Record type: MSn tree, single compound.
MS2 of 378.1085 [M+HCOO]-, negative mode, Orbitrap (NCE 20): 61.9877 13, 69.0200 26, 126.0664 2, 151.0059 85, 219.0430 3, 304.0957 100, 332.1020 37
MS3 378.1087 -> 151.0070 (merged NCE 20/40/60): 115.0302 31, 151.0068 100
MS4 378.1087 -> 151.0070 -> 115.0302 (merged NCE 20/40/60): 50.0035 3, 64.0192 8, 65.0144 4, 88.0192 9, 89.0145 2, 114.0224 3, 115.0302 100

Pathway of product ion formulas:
C15H17ClN7O3- -(C8H13N5O3)-> C7H4ClN2- -(ClH)-> C7H3N2-
Q: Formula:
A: C14H16ClN7O
Q: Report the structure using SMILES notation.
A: O=C(CCCn1cnnn1)NCCn1cnc2cc(Cl)ccc21
